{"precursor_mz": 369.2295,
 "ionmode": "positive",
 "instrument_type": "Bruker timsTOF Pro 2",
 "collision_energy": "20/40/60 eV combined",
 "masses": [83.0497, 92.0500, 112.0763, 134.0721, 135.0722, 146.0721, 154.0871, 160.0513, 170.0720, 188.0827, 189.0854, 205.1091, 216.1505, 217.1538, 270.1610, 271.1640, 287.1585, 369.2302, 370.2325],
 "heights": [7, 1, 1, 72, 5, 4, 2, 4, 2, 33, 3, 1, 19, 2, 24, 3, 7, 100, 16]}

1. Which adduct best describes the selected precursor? [M+H]+
2. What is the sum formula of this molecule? C21H28N4O2
3. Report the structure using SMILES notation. CC1CC1C(=O)NCCC(=O)Nc1nc2ccccc2n1C1CCCCC1
